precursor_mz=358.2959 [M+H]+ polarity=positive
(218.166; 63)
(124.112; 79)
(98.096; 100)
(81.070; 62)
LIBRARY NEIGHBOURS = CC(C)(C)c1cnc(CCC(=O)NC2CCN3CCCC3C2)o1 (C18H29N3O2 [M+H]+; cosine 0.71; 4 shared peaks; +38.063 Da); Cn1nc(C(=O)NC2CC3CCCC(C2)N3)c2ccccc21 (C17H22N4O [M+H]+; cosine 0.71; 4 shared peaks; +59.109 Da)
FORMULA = C21H35N5
RDBE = 7
SMILES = c1cc2nc(c1)CNC1CCCCC1NCCNC1CCCCC1NC2
NAME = Imisopasem
INSTRUMENT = Orbitrap ID-X
COLLISION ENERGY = 60% (normalized)
